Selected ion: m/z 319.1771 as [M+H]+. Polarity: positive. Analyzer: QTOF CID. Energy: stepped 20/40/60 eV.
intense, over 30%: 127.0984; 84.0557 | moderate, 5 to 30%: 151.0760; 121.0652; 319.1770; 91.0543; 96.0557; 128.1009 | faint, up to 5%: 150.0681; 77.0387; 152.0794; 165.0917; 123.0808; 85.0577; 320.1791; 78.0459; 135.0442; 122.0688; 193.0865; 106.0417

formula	C16H22N4O3
smiles	COc1ccc(OC)c(CCC(=O)N(C)Cc2nc(C)n[nH]2)c1
